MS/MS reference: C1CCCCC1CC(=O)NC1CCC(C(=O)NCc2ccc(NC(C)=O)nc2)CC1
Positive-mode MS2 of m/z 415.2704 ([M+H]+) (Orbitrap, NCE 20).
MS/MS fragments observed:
ABUNDANT, > 30 %: 415.270 [C23H35N4O3+]
LESS ABUNDANT, 5–30 %: 291.182 [C15H23N4O2+] 273.171 [C15H21N4O+] 166.098 [C8H12N3O+] 149.071 [C8H9N2O+] 126.091 [C7H12NO+] 107.060 [C6H7N2+]
